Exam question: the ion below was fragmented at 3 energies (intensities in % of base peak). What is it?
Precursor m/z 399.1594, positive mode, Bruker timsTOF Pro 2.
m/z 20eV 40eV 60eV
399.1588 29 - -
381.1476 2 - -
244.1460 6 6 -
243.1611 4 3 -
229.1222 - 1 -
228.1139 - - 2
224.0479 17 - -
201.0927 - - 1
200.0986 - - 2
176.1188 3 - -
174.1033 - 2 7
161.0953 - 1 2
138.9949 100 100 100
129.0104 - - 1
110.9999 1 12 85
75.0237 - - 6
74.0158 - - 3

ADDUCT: [M+H]+
FRAGMENTS: 224.0479 C11H11ClNO2+; 138.9949 C7H4ClO+; 110.9999 C6H4Cl+
FORMULA: C21H23ClN4O2
SMILES: Cc1cc(NC(=O)CCCNC(=O)c2ccc(Cl)cc2)c(C#N)cc1N(C)C
